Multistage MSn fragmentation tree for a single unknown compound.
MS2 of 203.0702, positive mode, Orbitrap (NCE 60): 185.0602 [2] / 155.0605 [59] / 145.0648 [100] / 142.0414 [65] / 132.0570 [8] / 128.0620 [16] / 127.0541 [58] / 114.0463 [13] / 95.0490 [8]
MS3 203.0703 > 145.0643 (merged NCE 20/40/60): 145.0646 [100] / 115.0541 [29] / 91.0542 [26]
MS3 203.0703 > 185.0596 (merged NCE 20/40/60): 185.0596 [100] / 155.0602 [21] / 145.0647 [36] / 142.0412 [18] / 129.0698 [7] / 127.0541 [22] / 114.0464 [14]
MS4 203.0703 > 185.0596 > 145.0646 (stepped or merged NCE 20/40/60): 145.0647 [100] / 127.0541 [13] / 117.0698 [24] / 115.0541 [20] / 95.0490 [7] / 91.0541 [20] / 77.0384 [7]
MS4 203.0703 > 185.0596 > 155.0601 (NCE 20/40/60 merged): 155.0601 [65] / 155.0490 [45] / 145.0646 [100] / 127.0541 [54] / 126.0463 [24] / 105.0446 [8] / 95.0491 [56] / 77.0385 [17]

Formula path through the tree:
C12H11O3+ -(C2H2O2)-> C10H9O+
C12H11O3+ -(H2O)-> C12H9O2+ -(C2O)-> C10H9O+
Precursor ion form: [M+H]+. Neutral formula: C12H10O3. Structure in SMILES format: COc1cc2ccccc2cc1C(=O)O. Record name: 3-Methoxy-2-naphthoic acid.
